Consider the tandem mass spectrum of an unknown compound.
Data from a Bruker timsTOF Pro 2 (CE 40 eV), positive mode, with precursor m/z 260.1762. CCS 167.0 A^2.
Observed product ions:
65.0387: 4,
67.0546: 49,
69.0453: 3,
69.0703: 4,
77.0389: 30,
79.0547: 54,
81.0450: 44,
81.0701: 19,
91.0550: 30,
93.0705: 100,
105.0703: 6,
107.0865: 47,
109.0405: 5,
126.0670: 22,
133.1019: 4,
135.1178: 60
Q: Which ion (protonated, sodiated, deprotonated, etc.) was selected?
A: [M+H]+
Q: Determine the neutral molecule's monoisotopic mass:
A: 259.1685
Q: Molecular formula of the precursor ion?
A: C15H22N3O+
Q: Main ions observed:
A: 135.1178 C10H15+, 107.0865 C8H11+, 93.0705 C7H9+, 79.0547 C6H7+, 67.0546 C5H7+
Q: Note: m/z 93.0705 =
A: C7H9+
Q: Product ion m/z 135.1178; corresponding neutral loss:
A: C5H7N3O
Q: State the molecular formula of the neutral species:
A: C15H21N3O
Q: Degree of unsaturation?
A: 7
Q: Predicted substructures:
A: amide, pyrazole
Q: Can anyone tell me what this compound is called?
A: 2-(1H-pyrazol-1-yl)-N-{tricyclo[5.2.1.0,2,6]decan-8-yl}acetamide
Q: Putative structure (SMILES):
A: O=C(Cn1cccn1)NC1CC2CC1C1CCCC21
